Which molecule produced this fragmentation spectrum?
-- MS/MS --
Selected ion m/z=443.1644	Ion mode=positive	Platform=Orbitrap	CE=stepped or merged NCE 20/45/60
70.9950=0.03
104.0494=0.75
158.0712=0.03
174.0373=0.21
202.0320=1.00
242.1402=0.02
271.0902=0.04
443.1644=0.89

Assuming [M+H]+, what neutral mass results? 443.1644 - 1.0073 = 442.1571 Da.
Of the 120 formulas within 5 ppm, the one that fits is C24H22N6OS (-1.0 ppm, RDBE 17).
Key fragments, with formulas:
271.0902 C15H15N2OS+, loss of C9H8N4
202.0320 C11H8NOS+, loss of C13H15N5
174.0373 C10H8NS+, loss of C14H15N5O
158.0712 C9H8N3+, loss of C15H15N3OS
Annotated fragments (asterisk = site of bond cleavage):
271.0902 *CCN(CC*)C(=O)c1sc(-c2ccccc2)nc1C
202.0320 *C(=O)c1sc(-c2ccccc2)nc1C
174.0373 *c1sc(-c2ccccc2)nc1C
158.0712 *c1ccc(-c2ccncc2)nn1
Pretty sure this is Cc1nc(-c2ccccc2)sc1C(=O)N1CCN(c2ccc(-c3ccncc3)nn2)CC1 - formula checks out as C24H22N6OS.
